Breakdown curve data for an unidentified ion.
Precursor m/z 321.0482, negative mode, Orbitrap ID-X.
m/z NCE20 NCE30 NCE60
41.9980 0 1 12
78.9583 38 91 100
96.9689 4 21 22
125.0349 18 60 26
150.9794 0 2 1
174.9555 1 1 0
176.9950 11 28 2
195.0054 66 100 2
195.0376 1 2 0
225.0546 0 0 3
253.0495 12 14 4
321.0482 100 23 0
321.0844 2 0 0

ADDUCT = [M-H]-
FRAGMENTS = 125.0349 C5H5N2O2-; 41.9980 CNO-
FORMULA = C10H15N2O8P
CLASS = Pyrimidine nucleotides
SMILES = Cc1cn(C2CC(O)C(COP(=O)(O)O)O2)c(=O)[nH]c1=O
NAME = 5'-Thymidylic acid
